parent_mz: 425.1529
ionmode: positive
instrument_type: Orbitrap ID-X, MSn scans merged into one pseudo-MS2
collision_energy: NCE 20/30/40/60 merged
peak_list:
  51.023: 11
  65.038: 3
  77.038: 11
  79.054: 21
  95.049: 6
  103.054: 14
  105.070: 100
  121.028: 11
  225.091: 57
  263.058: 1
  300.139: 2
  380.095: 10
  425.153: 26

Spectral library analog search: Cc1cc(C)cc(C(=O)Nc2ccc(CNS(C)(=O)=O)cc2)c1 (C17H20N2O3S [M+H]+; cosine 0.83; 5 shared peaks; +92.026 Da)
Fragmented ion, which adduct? [M+H]+
Predicted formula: C23H24N2O4S
What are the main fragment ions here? 225.091 C15H13O2+; 121.028 C7H5O2+; 105.070 C8H9+; 103.054 C8H7+; 79.054 C6H7+
Identify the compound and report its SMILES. S(=O)(=O)(c1ccc(NC(=O)c2ccc(OCCc3ccccc3)cc2)cc1)N(C)C
Library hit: N-{4-[(dimethylamino)sulfonyl]phenyl}-4-(2-phenylethoxy)benzamide
